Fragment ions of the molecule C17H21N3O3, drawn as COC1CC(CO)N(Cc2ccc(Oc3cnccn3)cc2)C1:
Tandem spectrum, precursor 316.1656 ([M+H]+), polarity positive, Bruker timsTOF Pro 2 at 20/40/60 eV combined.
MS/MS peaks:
moz = [77.039, 103.054, 130.065, 142.053, 156.068, 157.076, 185.071, 316.166]
intensity = [6, 19, 52, 3, 3, 88, 100, 20]
